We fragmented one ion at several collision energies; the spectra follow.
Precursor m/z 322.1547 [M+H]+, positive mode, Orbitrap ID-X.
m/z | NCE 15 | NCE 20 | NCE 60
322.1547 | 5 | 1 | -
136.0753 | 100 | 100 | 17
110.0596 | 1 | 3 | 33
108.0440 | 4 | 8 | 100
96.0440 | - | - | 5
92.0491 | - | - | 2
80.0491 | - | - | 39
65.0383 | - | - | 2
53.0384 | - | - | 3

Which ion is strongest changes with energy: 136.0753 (C8H10NO+) at the low end, 108.0440 (C6H6NO+) at the high end.
Q: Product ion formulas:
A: 136.0753 C8H10NO+; 110.0596 C6H8NO+; 108.0440 C6H6NO+; 80.0491 C5H6N+
Q: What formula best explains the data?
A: C19H19N3O2
Q: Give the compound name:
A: N-[(2-ETHOXYPYRIDIN-3-YL)METHYL]-N-METHYLQUINOLINE-2-CARBOXAMIDE
Q: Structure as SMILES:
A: CCOc1ncccc1CN(C)C(=O)c1ccc2ccccc2n1
